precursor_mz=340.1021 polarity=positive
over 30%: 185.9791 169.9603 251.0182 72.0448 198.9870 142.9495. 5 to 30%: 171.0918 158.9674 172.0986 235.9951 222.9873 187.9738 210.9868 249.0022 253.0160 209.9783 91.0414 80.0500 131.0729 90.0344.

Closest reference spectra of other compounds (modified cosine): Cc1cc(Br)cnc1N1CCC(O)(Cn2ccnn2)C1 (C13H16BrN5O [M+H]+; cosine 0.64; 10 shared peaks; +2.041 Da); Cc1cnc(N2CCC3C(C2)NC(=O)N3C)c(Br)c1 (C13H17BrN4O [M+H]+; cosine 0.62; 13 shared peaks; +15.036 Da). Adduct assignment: [M+H]+. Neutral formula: C15H22BrN3O. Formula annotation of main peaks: 251.0182 C11H12BrN2+; 185.9791 C6H7BrN2+; 169.9603 C6H5BrN+. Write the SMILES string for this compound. Cc1nc(N2CCC(CC(=O)N(C)C)CC2)ccc1Br. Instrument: Bruker timsTOF Pro 2. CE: 60 eV. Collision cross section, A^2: 169.0.
